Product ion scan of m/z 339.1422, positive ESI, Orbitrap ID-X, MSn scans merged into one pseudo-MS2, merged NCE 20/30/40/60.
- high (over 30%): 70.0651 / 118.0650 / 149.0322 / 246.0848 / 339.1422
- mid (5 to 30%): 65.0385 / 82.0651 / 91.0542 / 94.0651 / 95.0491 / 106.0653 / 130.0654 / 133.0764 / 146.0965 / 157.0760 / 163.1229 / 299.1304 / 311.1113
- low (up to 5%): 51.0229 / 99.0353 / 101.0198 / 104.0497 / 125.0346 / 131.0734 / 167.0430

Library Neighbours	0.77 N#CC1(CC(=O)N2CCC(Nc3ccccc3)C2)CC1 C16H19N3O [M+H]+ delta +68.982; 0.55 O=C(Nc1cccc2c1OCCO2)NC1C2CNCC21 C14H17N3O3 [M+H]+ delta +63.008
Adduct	[M+H]+
Neutral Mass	338.1354
Formula	C16H17F3N4O
Precursor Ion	C16H18F3N4O+
Fragments	246.0848 C10H11F3N3O+, 149.0322 C5H4F3N2+, 118.0650 C8H8N+, 91.0542 C7H7+, 70.0651 C4H8N+
Diagnostic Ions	70.0651 = pyrrolinium (proline/pyrrolidine immonium)
Smiles	O=C(Cn1ccc(C(F)(F)F)n1)N1CCC(Nc2ccccc2)C1
